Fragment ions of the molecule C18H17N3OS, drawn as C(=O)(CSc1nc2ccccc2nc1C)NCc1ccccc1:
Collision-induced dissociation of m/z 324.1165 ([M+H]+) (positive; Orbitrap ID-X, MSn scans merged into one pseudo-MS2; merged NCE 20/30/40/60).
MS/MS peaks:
over 30%: m/z 143.0602	189.0480	217.0430
5 to 30%: m/z 51.0229	75.0228	76.0181	91.0539	102.0337	120.0442	130.0398	156.0680	184.0631
